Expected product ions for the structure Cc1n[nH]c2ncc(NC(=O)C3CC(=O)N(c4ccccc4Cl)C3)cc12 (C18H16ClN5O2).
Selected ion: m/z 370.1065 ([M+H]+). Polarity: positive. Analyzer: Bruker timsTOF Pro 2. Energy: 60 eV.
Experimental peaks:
77.0389 ... 9 = C6H5+
105.0461 ... 8
121.0761 ... 19
130.0661 ... 8 = C9H8N+
132.0562 ... 8 = C7H6N3+
133.0617 ... 8 = C7H7N3+
140.0263 ... 48 = C7H7ClN+
147.0559 ... 21
148.0746 ... 17 = C9H10NO+
149.0818 ... 30 = C7H9N4+
175.0625 ... 52
203.0930 ... 100 = C10H11N4O+
